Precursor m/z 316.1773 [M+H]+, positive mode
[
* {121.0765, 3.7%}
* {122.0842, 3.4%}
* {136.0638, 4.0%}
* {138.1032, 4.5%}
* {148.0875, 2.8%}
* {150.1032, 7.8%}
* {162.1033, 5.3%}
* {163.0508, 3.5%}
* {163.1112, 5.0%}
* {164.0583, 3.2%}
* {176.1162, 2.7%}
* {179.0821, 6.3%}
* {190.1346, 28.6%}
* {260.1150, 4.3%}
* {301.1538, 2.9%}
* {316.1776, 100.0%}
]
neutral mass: 315.1695
candidate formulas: C16H21N5O2 (+1.6 ppm), C11H22ClN9 (+4.3 ppm), C11H21F4N5O (+5.7 ppm), C8H26ClN9S (-6.4 ppm), C9H26N5O5P (+9.1 ppm); 24 CHNOPSFCl formulas within 10 ppm
formula: C16H21N5O2
groups: methoxy; pyrrolidine; pyrimidine
smiles: COc1cnc(C2CCCN2c2ccnc(C(C)C)n2)[nH]c1=O
instrument: Bruker timsTOF Pro 2
collision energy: 20/40/60 eV combined
ccs: 173.8
